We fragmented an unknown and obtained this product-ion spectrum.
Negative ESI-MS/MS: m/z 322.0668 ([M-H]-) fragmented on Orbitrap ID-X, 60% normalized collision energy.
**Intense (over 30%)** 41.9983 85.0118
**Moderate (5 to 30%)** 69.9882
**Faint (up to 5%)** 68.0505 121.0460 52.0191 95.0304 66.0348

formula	C14H14FN3O3S
smiles	CCc1nnsc1C(=O)NC(CC(=O)O)c1ccc(F)cc1
